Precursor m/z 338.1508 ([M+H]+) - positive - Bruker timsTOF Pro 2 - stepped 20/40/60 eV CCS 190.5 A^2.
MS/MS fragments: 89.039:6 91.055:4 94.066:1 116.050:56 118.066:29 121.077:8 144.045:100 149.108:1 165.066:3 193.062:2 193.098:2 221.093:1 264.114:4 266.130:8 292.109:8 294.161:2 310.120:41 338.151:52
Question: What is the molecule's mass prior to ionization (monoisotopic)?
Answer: 337.1426
Question: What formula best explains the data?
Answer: C19H19N3O3
Question: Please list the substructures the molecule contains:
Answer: amide, carbamate, benzene ring, indole
Question: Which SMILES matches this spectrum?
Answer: O(CC)C(=O)N(C)c1ccc(NC(=O)c2ccc3cc[nH]c3c2)cc1
